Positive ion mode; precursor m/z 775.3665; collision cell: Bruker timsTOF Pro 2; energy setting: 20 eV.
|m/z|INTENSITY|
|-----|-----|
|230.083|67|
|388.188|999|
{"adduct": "[2M+H]+", "formula": "C20H25N3O5", "smiles": "N1(C(=O)OC)CCC(NC(=O)c2ccc(OCc3c(C)noc3C)cc2)CC1", "name": "methyl 4-{4-[(3,5-dimethyl-1,2-oxazol-4-yl)methoxy]benzamido}piperidine-1-carboxylate"}
